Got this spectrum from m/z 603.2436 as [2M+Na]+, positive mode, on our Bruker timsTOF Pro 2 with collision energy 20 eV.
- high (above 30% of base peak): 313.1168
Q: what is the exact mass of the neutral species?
290.1267
MolecularFormula:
C15H18N2O4
Give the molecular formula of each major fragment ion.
313.1168 C15H18N2NaO4+
